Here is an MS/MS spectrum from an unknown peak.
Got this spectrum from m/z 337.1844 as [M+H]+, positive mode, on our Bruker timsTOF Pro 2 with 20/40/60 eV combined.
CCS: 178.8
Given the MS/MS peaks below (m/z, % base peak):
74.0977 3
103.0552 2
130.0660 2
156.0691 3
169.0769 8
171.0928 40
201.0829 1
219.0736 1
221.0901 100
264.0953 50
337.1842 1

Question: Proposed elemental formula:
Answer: C17H22F2N4O
Question: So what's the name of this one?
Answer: 1-{2-[1-(difluoromethyl)-1H-imidazol-2-yl]-1-phenylethyl}-3,3-diethylurea
Question: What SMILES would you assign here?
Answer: CCN(CC)C(=O)NC(Cc1nccn1C(F)F)c1ccccc1
